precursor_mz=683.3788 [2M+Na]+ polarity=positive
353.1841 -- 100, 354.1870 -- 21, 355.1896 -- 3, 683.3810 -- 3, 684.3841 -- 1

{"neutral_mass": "330.1943", "formula": "C19H26N2O3", "fragments": "353.1841 C19H26N2NaO3+", "instrument": "Bruker timsTOF Pro 2", "collision_energy": "20 eV", "ccs": "262.4"}
